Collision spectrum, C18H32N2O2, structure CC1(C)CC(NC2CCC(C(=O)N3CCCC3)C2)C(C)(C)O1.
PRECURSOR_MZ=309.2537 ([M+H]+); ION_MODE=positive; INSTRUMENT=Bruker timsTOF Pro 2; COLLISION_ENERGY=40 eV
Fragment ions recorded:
{164.108;1000 [C10H14NO+] 253.192;722 [C14H25N2O2+] 182.118;569 [C10H16NO2+] 166.124;542 [C10H16NO+] 235.181;483 [C14H23N2O+] 98.061;372 [C5H8NO+] 136.113;160 [C9H14N+] 180.139;109 [C11H18NO+] 112.077;94 [C6H10NO+] 109.102;72 [C8H13+] 251.213;54 [C15H27N2O+] 72.082;54 [C4H10N+] 88.077;52 [C4H10NO+] 309.256;38 [C18H33N2O2+] 183.149;32 [C10H19N2O+] 70.066;24 [C4H8N+] 86.097;22 [C5H12N+] 127.113;21 [C8H15O+] 154.124;20 [C9H16NO+]}
